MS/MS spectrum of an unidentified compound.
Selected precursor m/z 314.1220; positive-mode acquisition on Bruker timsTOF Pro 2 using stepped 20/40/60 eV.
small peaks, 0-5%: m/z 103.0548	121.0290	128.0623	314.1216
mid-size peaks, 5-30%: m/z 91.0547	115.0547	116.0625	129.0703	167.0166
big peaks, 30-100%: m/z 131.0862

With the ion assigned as [M+H]+, the free molecule has mass 314.1220 - 1.0073 = 313.1147.
Within 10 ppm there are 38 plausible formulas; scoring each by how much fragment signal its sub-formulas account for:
C13H14F3N5O -1.0 ppm, 100%
C11H19N7S2 +1.2 ppm, 100%
C18H19NO2S +3.4 ppm, 100%
C10H15N7O5 +4.0 ppm, 100%
Both C18H19NO2S and C11H19N7S2 account for the product ions equally. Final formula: C18H19NO2S (+3.4 ppm, RDBE 10).
What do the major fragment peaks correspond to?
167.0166 C8H7O2S+, loss of C10H13N
131.0862 C10H11+, loss of C8H9NO2S
116.0625 C9H8+, loss of C9H12NO2S
115.0547 C9H7+, loss of C9H13NO2S
91.0547 C7H7+, loss of C11H13NO2S; benzyl/tropylium
Fragment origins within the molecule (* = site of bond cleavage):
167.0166 *C(=O)c1ccc(S(C)=O)cc1
131.0862 *Cc1ccc2c(c1)CCC2
116.0625 *c1ccc2c(c1)CCC2
115.0547 *c1ccc2c(c1)CCC2
We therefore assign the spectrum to c1(C(=O)NCc2ccc3c(c2)CCC3)ccc(S(C)=O)cc1, a compound of formula C18H19NO2S.
